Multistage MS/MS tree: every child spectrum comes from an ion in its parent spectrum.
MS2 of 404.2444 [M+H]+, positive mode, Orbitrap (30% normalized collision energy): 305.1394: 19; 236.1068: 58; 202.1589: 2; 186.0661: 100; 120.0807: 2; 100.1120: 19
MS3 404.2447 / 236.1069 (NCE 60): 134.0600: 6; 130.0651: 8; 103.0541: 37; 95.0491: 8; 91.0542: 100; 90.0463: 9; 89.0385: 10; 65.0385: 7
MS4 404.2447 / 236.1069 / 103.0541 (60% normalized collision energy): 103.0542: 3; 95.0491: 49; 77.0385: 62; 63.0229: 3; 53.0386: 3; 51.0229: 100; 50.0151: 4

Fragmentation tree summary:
C24H30N5O+, minus C8H16N4 gives C16H14NO+, minus C8H7NO gives C8H7+
FORMULA: C24H29N5O
SMILES: CC1CCN(C(CNC(=O)c2ccccc2Cn2cncn2)c2ccccc2)CC1
